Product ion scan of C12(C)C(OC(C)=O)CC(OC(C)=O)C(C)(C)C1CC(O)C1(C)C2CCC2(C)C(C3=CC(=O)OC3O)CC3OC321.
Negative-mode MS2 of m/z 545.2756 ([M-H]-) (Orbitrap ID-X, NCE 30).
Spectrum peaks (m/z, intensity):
417.2630  100, 459.2738  45, 59.0135  43, 369.2138  20, 137.0604  19, 399.2504  15
